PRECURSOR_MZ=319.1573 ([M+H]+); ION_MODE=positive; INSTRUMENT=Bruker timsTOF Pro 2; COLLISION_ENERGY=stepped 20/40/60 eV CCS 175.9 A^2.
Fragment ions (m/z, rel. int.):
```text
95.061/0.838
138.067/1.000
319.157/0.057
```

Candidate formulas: C18H23ClN2O (+0.4 ppm), C16H19FN4O2 (+2.6 ppm), C11H17F3N8 (-8.8 ppm); 36 CHNOPSFCl formulas within 10 ppm. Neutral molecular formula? C16H19FN4O2. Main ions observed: 95.061 C5H7N2+. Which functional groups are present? urea; benzene ring; morpholine; imidazole; aryl fluoride. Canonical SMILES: Cn1ccnc1CNC(=O)N1CCOC(c2cccc(F)c2)C1. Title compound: 2-(3-fluorophenyl)-N-[(1-methyl-1H-imidazol-2-yl)methyl]morpholine-4-carboxamide.
